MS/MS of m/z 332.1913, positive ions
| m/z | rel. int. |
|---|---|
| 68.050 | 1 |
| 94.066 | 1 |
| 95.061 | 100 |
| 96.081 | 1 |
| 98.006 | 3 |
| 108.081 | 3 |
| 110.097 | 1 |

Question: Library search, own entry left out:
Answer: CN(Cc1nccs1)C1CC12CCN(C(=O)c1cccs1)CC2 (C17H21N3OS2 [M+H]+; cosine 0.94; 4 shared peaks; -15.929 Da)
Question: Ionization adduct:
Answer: [M+H]+
Question: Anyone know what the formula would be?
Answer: C17H25N5S
Question: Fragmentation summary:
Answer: 108.081 C7H10N+, 95.061 C5H7N2+
Question: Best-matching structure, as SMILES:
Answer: CN(Cc1nccs1)C1CC12CCN(Cc1ccnn1C)CC2
Question: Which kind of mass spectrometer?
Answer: Bruker timsTOF Pro 2
Question: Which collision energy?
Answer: 60 eV
Question: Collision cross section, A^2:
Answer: 172.5
